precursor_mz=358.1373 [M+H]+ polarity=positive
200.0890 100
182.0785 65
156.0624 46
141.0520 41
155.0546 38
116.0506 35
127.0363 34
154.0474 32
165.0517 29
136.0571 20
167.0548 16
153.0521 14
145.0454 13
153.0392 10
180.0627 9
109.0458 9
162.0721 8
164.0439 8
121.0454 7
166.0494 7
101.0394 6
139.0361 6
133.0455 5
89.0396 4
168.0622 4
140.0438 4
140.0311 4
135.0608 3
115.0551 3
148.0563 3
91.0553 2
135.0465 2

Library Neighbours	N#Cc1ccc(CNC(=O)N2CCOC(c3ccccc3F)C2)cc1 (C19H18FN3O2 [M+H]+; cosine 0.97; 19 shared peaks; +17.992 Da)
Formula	C19H17F2N3O2
Fragments	200.0890 C10H12F2NO+, 182.0785 C10H10F2N+, 156.0624 C8H8F2N+, 155.0546 C8H7F2N+, 141.0520 C8H7F2+
Smiles	N#Cc1ccc(CNC(=O)N2CCOC(c3ccc(F)c(F)c3)C2)cc1
Instrument	Bruker timsTOF Pro 2
Collision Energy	40 eV
Ccs	190.9
